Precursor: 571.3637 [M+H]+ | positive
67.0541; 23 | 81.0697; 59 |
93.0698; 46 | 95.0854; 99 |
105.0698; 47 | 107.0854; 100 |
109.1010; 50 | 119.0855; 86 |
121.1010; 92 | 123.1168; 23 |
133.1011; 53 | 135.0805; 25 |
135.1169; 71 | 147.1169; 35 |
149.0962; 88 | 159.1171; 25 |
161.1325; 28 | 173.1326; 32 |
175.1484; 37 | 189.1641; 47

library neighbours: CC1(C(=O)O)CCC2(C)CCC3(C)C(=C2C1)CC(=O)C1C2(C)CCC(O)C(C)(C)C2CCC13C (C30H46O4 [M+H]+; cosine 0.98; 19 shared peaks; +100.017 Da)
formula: C34H50O7
fragments: 149.0962 C10H13O+, 135.1169 C10H15+, 133.1011 C10H13+, 121.1010 C9H13+, 119.0855 C9H11+, 107.0854 C8H11+, 95.0854 C7H11+, 81.0697 C6H9+
instrument: Orbitrap ID-X
collision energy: 60% (normalized)
